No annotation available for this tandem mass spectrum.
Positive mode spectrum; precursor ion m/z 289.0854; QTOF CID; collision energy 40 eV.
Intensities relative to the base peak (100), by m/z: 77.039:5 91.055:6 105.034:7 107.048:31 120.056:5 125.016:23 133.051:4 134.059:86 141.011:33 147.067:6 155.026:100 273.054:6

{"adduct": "[M+H]+", "neutral_mass": "288.0778", "precursor_ion": "C14H14ClN4O+", "fragments": "155.026 C8H8ClO+, 141.011 C7H6ClO+, 134.059 C8H8NO+, 125.016 C7H6Cl+, 107.048 C7H7O+", "diagnostic_ions": "125.016 = chlorobenzyl; 91.055 = benzyl/tropylium; 77.039 = phenyl", "formula": "C14H13ClN4O", "rdbe": "10", "groups": "methoxy, aniline nitrogen, benzene ring, pyridine, pyrazole, aryl chloride", "smiles": "COc1cc(CNc2cnc3[nH]ncc3c2)ccc1Cl", "name": "N-[(4-chloro-3-methoxyphenyl)methyl]-1H-pyrazolo[3,4-b]pyridin-5-amine"}
